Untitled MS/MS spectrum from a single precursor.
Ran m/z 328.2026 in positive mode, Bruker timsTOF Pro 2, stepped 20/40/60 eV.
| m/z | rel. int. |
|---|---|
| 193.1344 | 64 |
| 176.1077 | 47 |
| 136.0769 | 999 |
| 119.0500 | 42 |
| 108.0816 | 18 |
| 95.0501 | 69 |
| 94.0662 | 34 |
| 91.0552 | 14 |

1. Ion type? [M+H]+
2. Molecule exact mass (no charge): 327.1947
3. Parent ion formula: C19H26N3O2+
4. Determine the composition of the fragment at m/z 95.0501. C6H7O+
5. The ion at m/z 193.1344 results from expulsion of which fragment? C8H9NO
6. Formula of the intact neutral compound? C19H25N3O2
7. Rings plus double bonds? 9
8. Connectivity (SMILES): CCCNC(=O)c1cccc(CNC2CCCc3oc(C)nc32)c1
9. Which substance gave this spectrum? 3-{[(2-methyl-4,5,6,7-tetrahydro-1,3-benzoxazol-4-yl)amino]methyl}-N-propylbenzamide
